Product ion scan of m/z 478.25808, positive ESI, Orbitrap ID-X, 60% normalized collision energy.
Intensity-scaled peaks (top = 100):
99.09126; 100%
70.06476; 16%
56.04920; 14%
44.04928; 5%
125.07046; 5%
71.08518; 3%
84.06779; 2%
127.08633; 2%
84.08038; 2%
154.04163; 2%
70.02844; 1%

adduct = [M+H]+
formula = C24H36ClN5O3
groups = amide; tertiary amine; urea; benzene ring; piperidine; piperazine; aryl chloride
smiles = C1CN(C(=O)C(CC)CC)CCC1NC(=O)N1CCN(CC(=O)Nc2ccccc2Cl)CC1
